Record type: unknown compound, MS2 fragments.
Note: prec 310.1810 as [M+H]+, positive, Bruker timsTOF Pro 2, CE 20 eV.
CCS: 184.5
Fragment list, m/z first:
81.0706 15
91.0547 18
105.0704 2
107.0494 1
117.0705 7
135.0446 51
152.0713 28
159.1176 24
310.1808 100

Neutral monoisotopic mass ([M+H]+): 310.1810 - 1.0073 = 309.1737 Da
Even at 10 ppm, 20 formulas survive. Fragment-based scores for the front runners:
C13H23N7S +0.5 ppm, 45%
C17H24FNO3 -1.0 ppm, 100%
C20H23NO2 +2.7 ppm, 100%
C13H20FN7O +7.7 ppm, 46%
C17H27NO2S -8.2 ppm, 100%
Candidate C20H23NO2 preferred (+2.7 ppm, RDBE 10); candidates such as C17H24FNO3 achieve the same coverage only with more heteroatom kinds.
Formulas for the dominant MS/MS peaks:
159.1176 C12H15+, loss of C8H9NO2
152.0713 C8H10NO2+, loss of C12H14
135.0446 C8H7O2+, loss of C12H17N
117.0705 C9H9+, loss of C11H15NO2
91.0547 C7H7+, loss of C13H17NO2; benzyl/tropylium
81.0706 C6H9+, loss of C14H15NO2
These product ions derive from C1(NCc2ccc(C(=O)O)cc2)CCC(C)(c2ccccc2)C1, molecular formula C20H23NO2.
